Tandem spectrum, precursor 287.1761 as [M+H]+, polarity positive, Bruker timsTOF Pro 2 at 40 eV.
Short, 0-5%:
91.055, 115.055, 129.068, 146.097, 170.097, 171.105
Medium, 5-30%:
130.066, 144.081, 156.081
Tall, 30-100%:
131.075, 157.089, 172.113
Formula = C17H22N2O2
Smiles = CC(Cc1cn(C)c2ccccc12)NC(=O)C1CCOC1
Name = N-[1-(1-methyl-1H-indol-3-yl)propan-2-yl]oxolane-3-carboxamide
